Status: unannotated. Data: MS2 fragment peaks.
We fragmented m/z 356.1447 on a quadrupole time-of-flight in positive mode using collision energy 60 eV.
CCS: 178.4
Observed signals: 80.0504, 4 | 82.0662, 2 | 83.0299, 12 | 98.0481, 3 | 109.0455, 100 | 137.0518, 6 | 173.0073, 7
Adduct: [M+H]+
Neutral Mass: 355.1366
Precursor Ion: C16H23FN3O3S+
Fragments: 173.0073 C7H6FO2S+, 109.0455 C7H6F+, 98.0481 C4H6N2O+
Diagnostic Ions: 109.0455 = fluorobenzyl
Formula: C16H22FN3O3S
Rdbe: 7
Smiles: Cc1ccc(S(=O)(=O)N2CCC3C(C2)NC(=O)N3C(C)C)cc1F
